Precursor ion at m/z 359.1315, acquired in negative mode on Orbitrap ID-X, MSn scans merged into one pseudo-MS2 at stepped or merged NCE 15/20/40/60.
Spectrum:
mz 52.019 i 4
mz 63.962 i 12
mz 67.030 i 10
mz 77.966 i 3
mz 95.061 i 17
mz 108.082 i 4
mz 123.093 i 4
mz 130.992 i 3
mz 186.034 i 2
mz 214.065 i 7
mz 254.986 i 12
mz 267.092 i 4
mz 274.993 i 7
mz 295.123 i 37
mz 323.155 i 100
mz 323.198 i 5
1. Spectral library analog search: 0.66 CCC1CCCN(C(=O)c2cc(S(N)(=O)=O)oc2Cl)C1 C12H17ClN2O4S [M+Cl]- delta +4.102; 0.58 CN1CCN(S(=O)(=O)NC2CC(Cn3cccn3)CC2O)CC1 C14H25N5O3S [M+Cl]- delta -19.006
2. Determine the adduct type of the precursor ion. [M+Cl]-
3. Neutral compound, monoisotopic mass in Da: 324.1620
4. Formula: C15H24N4O2S
5. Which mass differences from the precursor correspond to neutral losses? ClH (hydrogen chloride) to 323.155
6. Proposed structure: O=S(=O)(NC1CCNC12CCC2)c1ccnn1CC1CCC1
